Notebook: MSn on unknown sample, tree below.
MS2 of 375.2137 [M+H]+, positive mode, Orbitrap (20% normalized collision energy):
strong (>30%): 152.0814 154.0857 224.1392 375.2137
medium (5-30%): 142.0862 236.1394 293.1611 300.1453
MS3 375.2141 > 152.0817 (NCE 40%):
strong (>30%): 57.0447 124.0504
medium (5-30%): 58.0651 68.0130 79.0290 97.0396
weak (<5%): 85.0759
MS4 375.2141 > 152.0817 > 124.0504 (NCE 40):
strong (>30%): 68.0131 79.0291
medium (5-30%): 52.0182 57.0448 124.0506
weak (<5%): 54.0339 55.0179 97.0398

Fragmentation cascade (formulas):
C18H27N6O3+ -(C11H17N3O2)-> C7H10N3O+ -(C2H4)-> C5H6N3O+
Question: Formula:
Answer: C18H26N6O3
Question: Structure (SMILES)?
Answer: CCOc1cc(NCC2CC(=O)N(CCOC)C2c2cnn(C)c2)ncn1
